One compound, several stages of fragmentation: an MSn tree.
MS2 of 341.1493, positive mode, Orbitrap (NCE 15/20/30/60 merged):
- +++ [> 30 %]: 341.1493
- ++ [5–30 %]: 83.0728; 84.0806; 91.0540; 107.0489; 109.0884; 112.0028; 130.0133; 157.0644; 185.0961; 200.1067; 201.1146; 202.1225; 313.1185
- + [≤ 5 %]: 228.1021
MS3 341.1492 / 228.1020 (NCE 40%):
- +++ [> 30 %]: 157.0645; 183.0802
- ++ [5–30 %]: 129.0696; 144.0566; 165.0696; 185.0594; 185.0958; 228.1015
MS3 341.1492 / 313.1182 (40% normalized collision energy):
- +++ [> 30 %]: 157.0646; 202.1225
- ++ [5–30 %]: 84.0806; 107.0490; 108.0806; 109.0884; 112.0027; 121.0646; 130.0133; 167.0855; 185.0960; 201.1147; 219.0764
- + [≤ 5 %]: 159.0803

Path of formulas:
C19H21N2O4+, minus C5H7NO2 gives C14H14NO2+
C19H21N2O4+, minus C2H4 gives C17H17N2O4+
1. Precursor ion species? [M+H]+
2. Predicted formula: C19H20N2O4
3. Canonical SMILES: CCOc1nc(C(=O)N2CCCC3(C=Cc4ccccc4O3)C2)co1
